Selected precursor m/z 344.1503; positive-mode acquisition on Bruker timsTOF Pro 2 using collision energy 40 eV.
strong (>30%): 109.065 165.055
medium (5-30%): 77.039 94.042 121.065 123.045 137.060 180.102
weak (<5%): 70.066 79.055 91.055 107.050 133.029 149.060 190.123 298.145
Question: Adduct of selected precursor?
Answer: [M+H]+
Question: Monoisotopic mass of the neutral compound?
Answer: 343.1420
Question: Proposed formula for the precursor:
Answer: C19H22NO5+
Question: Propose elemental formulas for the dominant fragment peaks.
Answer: 180.102 C10H14NO2+, 165.055 C9H9O3+, 137.060 C8H9O2+, 123.045 C7H7O2+, 121.065 C8H9O+, 109.065 C7H9O+, 94.042 C6H6O+, 77.039 C6H5+
Question: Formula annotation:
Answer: C19H21NO5
Question: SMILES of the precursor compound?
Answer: COc1cccc(C(C(=O)O)N(C)CC2COc3ccccc3O2)c1
